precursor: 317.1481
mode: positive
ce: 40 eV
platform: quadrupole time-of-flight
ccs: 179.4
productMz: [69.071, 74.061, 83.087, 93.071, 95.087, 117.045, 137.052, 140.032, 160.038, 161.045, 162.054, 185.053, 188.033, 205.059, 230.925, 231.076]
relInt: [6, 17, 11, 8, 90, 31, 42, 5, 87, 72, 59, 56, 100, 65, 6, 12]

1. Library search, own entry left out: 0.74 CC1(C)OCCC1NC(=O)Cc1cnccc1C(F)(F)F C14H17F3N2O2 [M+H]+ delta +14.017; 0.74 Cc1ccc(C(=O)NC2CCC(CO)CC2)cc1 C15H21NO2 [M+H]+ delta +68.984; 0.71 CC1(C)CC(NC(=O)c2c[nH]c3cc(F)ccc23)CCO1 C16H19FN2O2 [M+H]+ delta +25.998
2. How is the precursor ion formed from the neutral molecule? [M+H]+
3. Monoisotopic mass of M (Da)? 316.1399
4. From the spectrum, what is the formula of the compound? C15H19F3N2O2
5. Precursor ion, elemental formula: C15H20F3N2O2+
6. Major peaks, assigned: 231.076 C10H10F3N2O+, 205.059 C8H8F3N2O+, 188.033 C8H5F3NO+, 161.045 C7H6F3N+, 160.038 C7H5F3N+, 95.087 C7H11+, 83.087 C6H11+, 74.061 C3H8NO+
7. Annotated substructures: amide, pyridine, trifluoromethyl
8. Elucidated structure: C1(NC(=O)Cc2cnccc2C(F)(F)F)CCOC(C)(C)C1
